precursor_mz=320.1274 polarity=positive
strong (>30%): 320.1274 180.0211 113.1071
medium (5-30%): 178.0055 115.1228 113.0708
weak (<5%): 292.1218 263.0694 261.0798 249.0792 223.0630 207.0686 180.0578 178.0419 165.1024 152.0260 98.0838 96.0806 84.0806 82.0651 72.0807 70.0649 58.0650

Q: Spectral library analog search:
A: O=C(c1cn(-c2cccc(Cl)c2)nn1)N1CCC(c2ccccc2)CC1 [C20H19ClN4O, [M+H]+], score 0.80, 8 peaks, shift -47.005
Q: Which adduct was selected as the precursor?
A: [M+H]+
Q: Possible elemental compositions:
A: C15H18ClN5O (+0.4 ppm), C7H20Cl2FN9 (-0.5 ppm), C20H17NO3 (-2.3 ppm); 24 CHNOPSFCl formulas within 5 ppm
Q: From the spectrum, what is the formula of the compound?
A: C15H18ClN5O
Q: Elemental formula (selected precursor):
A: C15H19ClN5O+
Q: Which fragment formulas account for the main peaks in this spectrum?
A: 263.0694 C12H12ClN4O+, 115.1228 C6H15N2+, 113.1071 C6H13N2+, 113.0708 C5H9N2O+, 58.0650 C3H8N+
Q: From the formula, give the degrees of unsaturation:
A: 9
Q: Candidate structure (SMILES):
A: c1(Cl)cccc(-n2cc(C(=O)N3CCCN(C)CC3)nn2)c1
Q: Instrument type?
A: Orbitrap ID-X
Q: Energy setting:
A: NCE 20%
